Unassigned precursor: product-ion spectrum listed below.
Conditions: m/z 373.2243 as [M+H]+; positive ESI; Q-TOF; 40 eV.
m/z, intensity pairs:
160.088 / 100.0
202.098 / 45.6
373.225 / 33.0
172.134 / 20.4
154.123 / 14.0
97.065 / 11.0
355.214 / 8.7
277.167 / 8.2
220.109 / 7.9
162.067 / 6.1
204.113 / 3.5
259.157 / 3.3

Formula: C20H28N4O3
Name: 3-{5,7-dimethylpyrazolo[1,5-a]pyrimidin-6-yl}-1-{2-methyl-1,9-dioxa-4-azaspiro[5.5]undecan-4-yl}propan-1-one
Smiles: Cc1nc2ccnn2c(C)c1CCC(=O)N1CC(C)OC2(CCOCC2)C1
